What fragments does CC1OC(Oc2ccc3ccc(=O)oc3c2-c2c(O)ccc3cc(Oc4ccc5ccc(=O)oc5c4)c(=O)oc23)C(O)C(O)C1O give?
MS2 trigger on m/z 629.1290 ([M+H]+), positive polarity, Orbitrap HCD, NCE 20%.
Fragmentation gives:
MAJOR (> 30 %): 483.071 [C27H15O9+] | MODERATE (5–30 %): 85.028 [C4H5O2+]; 129.054 [C6H9O3+] | MINOR (≤ 5 %): 83.049 [C5H7O+]
